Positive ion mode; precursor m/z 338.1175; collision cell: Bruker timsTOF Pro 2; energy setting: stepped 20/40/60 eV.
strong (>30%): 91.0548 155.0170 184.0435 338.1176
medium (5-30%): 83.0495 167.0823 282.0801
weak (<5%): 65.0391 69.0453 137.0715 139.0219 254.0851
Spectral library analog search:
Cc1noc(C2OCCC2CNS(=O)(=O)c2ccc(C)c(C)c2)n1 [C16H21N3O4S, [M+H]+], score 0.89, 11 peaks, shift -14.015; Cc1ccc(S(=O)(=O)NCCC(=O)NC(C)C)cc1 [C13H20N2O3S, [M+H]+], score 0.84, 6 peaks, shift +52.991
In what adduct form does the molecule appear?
[M+H]+
State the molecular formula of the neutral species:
C15H19N3O4S
Annotate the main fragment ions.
254.0851 C12H16NO3S+; 184.0435 C8H10NO2S+; 167.0823 C8H11N2O2+; 155.0170 C7H7O2S+; 139.0219 C7H7OS+; 91.0548 C7H7+; 83.0495 C5H7O+; 69.0453 C3H5N2+
Elucidated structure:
Cc1noc(C2OCCC2CNS(=O)(=O)c2ccccc2C)n1
